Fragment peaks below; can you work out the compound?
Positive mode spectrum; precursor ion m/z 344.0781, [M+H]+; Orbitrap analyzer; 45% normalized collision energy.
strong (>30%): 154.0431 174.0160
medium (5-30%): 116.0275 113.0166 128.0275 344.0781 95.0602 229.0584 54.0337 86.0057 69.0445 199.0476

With [M+H]+ as the ion type, we get M = 344.0781 - 1.0073 = 343.0708.
Elemental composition C13H12F3N5OS (-1.9 ppm, RDBE 9), picked from 44 formulas within 5 ppm.
Interpreting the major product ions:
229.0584 C10H8F3N2O+, loss of C3H5N3S
174.0160 C7H3F3NO+, loss of C6H10N4S
154.0431 C6H8N3S+, loss of C7H5F3N2O
128.0275 C4H6N3S+, loss of C9H7F3N2O
116.0275 C3H6N3S+, loss of C10H7F3N2O
113.0166 C4H5N2S+, loss of C9H8F3N3O
95.0602 C5H7N2+, loss of C8H6F3N3OS
Interpreted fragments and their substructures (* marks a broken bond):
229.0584 *CC(C*)NC(=O)c1ccc(C(F)(F)F)nc1
174.0160 *C(=O)c1ccc(C(F)(F)F)nc1
154.0431 *C1CN(c2nnc(C)s2)C1
116.0275 *N(*)c1nnc(C)s1
Conclusion: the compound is Cc1nnc(N2CC(NC(=O)c3ccc(C(F)(F)F)nc3)C2)s1, formula C13H12F3N5OS.
